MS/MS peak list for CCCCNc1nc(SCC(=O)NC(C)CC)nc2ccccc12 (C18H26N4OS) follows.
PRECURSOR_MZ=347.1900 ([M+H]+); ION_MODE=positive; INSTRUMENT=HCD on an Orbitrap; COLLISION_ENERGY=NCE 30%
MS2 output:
BIG PEAKS [above 30% of base peak]	274.1008 218.0381
MID-SIZE PEAKS [5-30%]	347.1892 190.0432
SMALL PEAKS [below 5%]	246.1058 131.0604
